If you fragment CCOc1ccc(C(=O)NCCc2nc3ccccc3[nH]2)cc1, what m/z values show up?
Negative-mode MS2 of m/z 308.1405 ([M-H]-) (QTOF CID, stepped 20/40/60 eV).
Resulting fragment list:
large [above 30% of base peak]: 131.0619 [C8H7N2-], 308.1408 [C18H18N3O2-]
medium [5-30%]: 130.0537 [C8H6N2-], 143.0620 [C9H7N2-]
small [below 5%]: 148.0406 [C8H6NO2-], 164.0720 [C9H10NO2-]
